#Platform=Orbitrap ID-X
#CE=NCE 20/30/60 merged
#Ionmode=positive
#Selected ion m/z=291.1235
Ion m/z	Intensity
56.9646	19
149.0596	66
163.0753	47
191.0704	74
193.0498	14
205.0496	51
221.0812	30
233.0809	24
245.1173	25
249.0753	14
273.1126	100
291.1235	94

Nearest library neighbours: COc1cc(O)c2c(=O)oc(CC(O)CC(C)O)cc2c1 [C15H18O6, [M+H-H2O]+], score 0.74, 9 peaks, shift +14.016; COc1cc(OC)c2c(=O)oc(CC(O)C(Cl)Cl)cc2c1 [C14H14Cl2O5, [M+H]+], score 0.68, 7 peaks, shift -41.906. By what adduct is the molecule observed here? [M+H-H2O]+. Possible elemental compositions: C13H21FO7 (-1.1 ppm), C16H20O6 (+2.6 ppm), C14H22F2O3S (+3.3 ppm), C10H21FN6S2 (+4.8 ppm); 20 CHNOPSFCl formulas within 5 ppm. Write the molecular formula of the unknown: C16H20O6. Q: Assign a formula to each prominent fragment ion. 273.1126 C16H17O4+; 245.1173 C15H17O3+; 233.0809 C13H13O4+; 221.0812 C12H13O4+; 205.0496 C11H9O4+; 191.0704 C11H11O3+; 163.0753 C10H11O2+; 149.0596 C9H9O2+. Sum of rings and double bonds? 7. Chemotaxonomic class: Phenylpropanoids and polyketides / Isocoumarins and derivatives. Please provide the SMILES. COc1cc(OC)c2c(=O)oc(CC(O)CC(C)O)cc2c1.
